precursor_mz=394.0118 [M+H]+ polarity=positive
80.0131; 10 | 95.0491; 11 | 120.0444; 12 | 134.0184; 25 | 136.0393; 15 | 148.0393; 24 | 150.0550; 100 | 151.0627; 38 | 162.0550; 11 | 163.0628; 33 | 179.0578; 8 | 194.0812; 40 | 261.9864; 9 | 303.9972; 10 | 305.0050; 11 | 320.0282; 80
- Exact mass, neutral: 393.0034
- Determine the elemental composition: C17H16BrNO3S
- Fragment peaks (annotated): 320.0282 C15H15BrNO2+; 194.0812 C10H12NO3+; 163.0628 C9H9NO2+; 151.0627 C8H9NO2+; 150.0550 C8H8NO2+; 148.0393 C8H6NO2+; 136.0393 C7H6NO2+; 134.0184 C8H6S+
- Precursor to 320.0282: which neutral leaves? C2H2OS
- What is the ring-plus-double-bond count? 10
- Compound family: Benzene and substituted derivatives / Methoxybenzenes
- Structure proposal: c1(OC)cc(OC)ccc1N1C(=O)CSC1c1cccc(Br)c1
- Which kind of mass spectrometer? Orbitrap ID-X, MSn scans merged into one pseudo-MS2
- CE: merged NCE 20/30/40/60
